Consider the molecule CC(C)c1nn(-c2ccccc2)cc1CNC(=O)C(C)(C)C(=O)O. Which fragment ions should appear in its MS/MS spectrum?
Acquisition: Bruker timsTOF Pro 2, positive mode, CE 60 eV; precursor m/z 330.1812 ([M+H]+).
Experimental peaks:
82.0654:223 96.0809:209 117.0579:146 128.0494:116 130.0655:292 145.0774:115 157.0775:169 167.0728:93 171.0928:87 172.0993:113 183.0921:167 184.1009:155 185.1071:348 197.1080:93 199.1233:999
